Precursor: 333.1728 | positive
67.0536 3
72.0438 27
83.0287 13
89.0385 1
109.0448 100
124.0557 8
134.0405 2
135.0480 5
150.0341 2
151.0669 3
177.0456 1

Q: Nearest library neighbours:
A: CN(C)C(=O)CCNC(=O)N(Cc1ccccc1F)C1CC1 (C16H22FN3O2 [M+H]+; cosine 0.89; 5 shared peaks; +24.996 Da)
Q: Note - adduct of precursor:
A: [M+H]+
Q: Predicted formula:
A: C17H21FN4O2
Q: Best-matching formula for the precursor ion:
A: C17H22FN4O2+
Q: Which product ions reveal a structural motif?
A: 109.0448 = fluorobenzyl
Q: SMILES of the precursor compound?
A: CN(C)C(=O)N1CCC(c2nc(Cc3ccc(F)cc3)no2)CC1
Q: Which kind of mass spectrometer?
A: Bruker timsTOF Pro 2
Q: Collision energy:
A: 60 eV
Q: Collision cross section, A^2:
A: 172.2
